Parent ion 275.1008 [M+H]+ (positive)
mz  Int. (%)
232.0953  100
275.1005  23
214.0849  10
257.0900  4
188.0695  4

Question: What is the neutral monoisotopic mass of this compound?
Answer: 274.0929
Question: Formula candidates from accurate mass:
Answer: C12H13F3N2O2 (+2.2 ppm), C7H14ClF3N6 (+5.4 ppm), C6H16ClFN6O3 (-7.7 ppm); 26 CHNOPSFCl formulas within 10 ppm
Question: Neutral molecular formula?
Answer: C12H13F3N2O2
Question: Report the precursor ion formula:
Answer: C12H14F3N2O2+
Question: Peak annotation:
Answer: 257.0900 C12H12F3N2O+, 232.0953 C11H13F3NO+, 214.0849 C11H11F3N+, 188.0695 C11H10NO2+
Question: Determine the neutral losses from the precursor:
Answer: H2O (water) to 257.0900; CHNO (isocyanic acid) to 232.0953
Question: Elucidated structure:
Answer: NC(=O)N1CCOC(c2ccc(C(F)(F)F)cc2)C1
Question: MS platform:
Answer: Bruker timsTOF Pro 2
Question: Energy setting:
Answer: 20 eV
Question: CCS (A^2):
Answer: 159.1
